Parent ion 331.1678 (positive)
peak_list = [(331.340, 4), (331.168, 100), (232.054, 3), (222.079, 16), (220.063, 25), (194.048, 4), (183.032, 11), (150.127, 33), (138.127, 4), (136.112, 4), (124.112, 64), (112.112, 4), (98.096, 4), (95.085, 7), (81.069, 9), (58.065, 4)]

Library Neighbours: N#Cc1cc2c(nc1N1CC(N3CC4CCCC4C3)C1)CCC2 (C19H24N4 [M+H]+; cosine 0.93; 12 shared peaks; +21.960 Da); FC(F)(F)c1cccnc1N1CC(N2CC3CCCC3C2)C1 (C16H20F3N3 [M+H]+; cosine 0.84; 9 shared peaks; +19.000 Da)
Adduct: [M+H]+
Candidate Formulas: C13H28F2N2OS2 (-1.8 ppm), C18H23ClN4 (-1.8 ppm), C13H20F2N6O2 (-3.2 ppm); 26 CHNOPSFCl formulas within 5 ppm
Formula: C18H23ClN4
Rdbe: 9
Smiles: Cc1nc(N2CC(N3CC4CCCC4C3)C2)c(C#N)c(C)c1Cl
Instrument: Orbitrap ID-X
Collision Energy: NCE 20/45/60 merged
